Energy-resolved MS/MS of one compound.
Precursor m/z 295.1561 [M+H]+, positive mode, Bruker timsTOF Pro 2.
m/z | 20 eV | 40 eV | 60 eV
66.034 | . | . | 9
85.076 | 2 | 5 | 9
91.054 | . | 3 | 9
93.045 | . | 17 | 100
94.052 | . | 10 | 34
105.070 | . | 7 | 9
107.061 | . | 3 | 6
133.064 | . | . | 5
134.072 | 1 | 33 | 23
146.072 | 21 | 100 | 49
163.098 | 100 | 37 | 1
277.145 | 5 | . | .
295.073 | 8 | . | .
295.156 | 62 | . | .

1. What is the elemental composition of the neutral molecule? C17H18N4O
2. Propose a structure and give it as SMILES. O=C(CCc1ccccc1)NCCc1nnc2ccccn12
